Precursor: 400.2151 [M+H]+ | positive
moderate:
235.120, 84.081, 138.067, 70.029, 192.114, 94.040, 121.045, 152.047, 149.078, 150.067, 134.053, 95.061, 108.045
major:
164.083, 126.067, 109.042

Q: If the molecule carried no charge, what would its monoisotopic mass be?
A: 399.2071
Q: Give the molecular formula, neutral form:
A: C21H26FN5O2
Q: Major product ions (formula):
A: 235.120 C11H15N4O2+, 121.045 C8H6F+, 94.040 C4H4N3+, 84.081 C5H10N+, 70.029 C3H4NO+
Q: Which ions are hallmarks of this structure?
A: 84.081 = tetrahydropyridinium (piperidine type)
Q: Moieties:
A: methoxy, urea, benzene ring, piperidine, pyrimidine, aryl fluoride
Q: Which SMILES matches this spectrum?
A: COc1ccnc(NC2CCN(C(=O)NCC3(c4cccc(F)c4)CC3)CC2)n1
Q: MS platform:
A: Bruker timsTOF Pro 2
Q: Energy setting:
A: 60 eV
Q: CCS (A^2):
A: 186.2
